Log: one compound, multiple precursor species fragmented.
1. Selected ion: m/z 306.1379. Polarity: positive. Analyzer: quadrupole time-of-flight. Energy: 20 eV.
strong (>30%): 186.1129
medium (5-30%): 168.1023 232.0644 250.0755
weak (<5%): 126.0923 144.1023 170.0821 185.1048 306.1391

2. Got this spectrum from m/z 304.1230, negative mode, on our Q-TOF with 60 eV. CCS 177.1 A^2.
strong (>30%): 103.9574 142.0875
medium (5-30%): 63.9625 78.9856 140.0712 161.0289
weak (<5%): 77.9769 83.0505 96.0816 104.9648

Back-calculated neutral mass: 305.1306 from 306.1379 as [M+H]+; 305.1303 from 304.1230 as [M-H]-.
1. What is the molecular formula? C13H23NO5S
2. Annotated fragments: from the [M-H]- precursor, 161.0289 C6H9O3S-, 142.0875 C7H12NO2-, 140.0712 C7H10NO2-, 103.9574 C2O3S-, 78.9856 CH3O2S-
3. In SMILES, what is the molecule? CC(C)(C)S(=O)(=O)CC(=O)N1CCC(CC(=O)O)CC1
4. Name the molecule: 2-{1-[2-(2-methylpropane-2-sulfonyl)acetyl]piperidin-4-yl}acetic acid
